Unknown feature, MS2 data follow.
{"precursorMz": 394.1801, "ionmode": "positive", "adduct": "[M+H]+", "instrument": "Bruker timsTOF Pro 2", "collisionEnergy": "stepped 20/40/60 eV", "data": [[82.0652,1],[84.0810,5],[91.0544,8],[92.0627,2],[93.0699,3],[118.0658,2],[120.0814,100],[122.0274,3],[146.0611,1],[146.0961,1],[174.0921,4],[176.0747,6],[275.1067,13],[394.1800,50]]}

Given [M+H]+, one obtains M = 394.1801 - 1.0073 = 393.1728 Da.
Mass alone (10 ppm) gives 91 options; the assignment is C19H27N3O4S, error +1.5 ppm, RDBE 8.
Breaking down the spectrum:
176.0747 C7H14NO2S+, loss of C12H14N2O2
174.0921 C11H12NO+, loss of C8H16N2O3S
120.0814 C8H10N+, loss of C11H18N2O4S
91.0544 C7H7+, loss of C12H21N3O4S
84.0810 C5H10N+, loss of C14H18N2O4S; tetrahydropyridinium (piperidine type)
Interpreted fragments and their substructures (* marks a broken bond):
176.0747 *C1CCN(S(=O)(=O)CC)CC1
174.0921 *C1CC(=O)N(c2ccc(C)cc2)C1
120.0814 *CN(*)c1ccc(C)cc1
91.0544 *c1ccc(C)cc1
The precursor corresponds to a C19H27N3O4S species with structure CCS(=O)(=O)N1CCC(NC(=O)C2CC(=O)N(c3ccc(C)cc3)C2)CC1.
